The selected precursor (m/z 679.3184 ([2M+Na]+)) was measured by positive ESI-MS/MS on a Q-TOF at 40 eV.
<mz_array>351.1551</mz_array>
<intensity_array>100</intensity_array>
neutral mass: 328.1648
formula: C16H20N6O2
fragments: 351.1551 C16H20N6NaO2+
